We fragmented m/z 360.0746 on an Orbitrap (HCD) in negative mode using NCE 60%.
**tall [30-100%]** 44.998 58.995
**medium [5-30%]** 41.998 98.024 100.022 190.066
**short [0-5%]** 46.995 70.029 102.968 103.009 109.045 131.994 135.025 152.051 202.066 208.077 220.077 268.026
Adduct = [M+HCOO]-
Formula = C14H18FNO2S2
Precursor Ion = C15H19FNO4S2-
Fragments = 109.045 C7H6F-; 100.022 C4H6NS-; 98.024 C4H4NO2-; 70.029 C3H4NO-; 58.995 C2H3S-; 41.998 CNO-
Smiles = c1cc(F)ccc1CC(=O)NCC1(O)CSCCSC1
